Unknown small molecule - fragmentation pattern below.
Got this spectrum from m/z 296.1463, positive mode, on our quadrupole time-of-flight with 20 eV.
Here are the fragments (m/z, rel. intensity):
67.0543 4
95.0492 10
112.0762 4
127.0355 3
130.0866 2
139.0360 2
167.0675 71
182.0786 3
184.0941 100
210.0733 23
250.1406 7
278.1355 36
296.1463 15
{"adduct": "[M+H]+", "formula": "C16H19F2NO2", "smiles": "O=C(NCC1(c2ccc(F)cc2F)CC1)C1(O)CCCC1"}
